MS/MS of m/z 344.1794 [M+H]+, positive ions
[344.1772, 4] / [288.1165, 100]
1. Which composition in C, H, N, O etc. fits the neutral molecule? C19H25N3OS
2. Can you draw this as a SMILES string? CCC(C(=O)Nc1c2c(nn1C(C)(C)C)CSC2)c1ccccc1
3. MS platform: Orbitrap ID-X
4. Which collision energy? NCE 15%
